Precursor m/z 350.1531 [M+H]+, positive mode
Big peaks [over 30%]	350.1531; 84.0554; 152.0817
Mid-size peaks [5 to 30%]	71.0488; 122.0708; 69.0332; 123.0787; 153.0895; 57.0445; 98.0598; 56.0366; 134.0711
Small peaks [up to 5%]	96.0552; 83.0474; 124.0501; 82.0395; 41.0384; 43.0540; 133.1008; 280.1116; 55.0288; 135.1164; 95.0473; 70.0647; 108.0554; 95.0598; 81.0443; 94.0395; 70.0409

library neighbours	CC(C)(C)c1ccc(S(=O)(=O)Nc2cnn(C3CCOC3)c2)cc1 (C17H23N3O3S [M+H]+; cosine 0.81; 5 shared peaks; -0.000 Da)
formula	C17H23N3O3S
fragments	153.0895 C7H11N3O+; 152.0817 C7H10N3O+; 134.0711 C7H8N3+; 123.0787 C6H9N3+; 122.0708 C6H8N3+; 84.0554 C3H6N3+; 71.0488 C4H7O+; 69.0332 C4H5O+
smiles	Cc1cc(C)c(C)c(S(=O)(=O)Nc2cnn(C3CCOC3)c2)c1C
instrument	Orbitrap ID-X
collision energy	merged NCE 20/30/60
